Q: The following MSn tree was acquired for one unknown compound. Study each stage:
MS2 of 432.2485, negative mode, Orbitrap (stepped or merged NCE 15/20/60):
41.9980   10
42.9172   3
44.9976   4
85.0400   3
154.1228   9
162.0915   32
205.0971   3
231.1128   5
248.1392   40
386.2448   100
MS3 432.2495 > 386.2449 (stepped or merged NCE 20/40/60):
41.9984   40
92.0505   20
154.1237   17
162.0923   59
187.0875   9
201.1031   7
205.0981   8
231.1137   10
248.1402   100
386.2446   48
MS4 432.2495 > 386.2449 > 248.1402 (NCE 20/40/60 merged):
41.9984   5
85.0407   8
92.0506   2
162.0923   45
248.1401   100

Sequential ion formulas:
C23H34N3O5- -(CH2O2)-> C22H32N3O3- -(C9H14O)-> C13H18N3O2-
- Which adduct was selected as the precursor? [M+HCOO]-
- Which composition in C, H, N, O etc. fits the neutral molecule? C22H33N3O3
- Any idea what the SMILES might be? CC(C)C(=O)Nc1ccc(C(=O)NCCNC(=O)CCC2CCCCC2)cc1
